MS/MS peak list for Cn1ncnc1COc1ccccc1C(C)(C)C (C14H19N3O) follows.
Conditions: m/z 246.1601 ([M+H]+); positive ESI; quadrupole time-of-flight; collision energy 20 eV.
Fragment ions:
[96.056,38] (C4H6N3+)
[97.064,45]
[190.098,100] (C10H12N3O+)
[246.161,84] (C14H20N3O+)
CCS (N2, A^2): 160.6
